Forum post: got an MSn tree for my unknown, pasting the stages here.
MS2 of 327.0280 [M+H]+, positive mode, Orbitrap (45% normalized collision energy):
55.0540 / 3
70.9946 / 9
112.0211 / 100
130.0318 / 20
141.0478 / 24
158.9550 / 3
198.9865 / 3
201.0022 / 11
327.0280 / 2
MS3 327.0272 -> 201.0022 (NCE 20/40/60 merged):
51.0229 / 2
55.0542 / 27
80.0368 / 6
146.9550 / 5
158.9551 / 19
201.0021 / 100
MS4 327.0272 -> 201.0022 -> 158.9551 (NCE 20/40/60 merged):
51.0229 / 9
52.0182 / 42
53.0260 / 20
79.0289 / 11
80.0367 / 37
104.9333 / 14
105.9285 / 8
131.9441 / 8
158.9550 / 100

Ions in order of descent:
C12H16BrN4S+ -(C5H6N2S)-> C7H10BrN2+ -(C3H6)-> C4H4BrN2+
{"formula": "C12H15BrN4S", "smiles": "Cc1nc(CN2CC(Cn3cc(Br)cn3)C2)cs1", "name": "4-({3-[(4-bromo-1H-pyrazol-1-yl)methyl]azetidin-1-yl}methyl)-2-methyl-1,3-thiazole"}
